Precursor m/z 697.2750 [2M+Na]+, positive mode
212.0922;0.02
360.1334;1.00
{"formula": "C19H19N3O3", "precursor_ion": "C38H38N6NaO6+", "instrument": "Bruker timsTOF Pro 2", "collision_energy": "20/40/60 eV combined", "ccs": "254.2"}
